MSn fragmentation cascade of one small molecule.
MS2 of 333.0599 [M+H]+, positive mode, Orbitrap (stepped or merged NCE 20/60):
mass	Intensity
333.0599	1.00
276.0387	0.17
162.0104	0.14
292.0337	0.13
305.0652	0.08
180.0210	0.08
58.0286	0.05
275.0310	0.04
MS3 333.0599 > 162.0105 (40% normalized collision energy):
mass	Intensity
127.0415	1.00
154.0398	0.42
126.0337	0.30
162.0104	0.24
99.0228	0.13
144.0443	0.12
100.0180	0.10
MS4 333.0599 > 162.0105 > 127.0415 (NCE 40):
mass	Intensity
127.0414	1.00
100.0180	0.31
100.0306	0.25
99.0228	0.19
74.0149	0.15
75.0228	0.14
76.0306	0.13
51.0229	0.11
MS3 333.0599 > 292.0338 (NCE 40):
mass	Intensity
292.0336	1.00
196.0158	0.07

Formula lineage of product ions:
C17H12ClF2N2O+ -(C8H7F2NO)-> C9H5ClN+ -(Cl)-> C9H5N+
C17H12ClF2N2O+ -(C2H3N)-> C15H9ClF2NO+
- Identify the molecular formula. C17H11ClF2N2O
- Candidate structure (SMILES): CNC(=O)c1cc(-c2c(F)cccc2F)nc2ccc(Cl)cc12
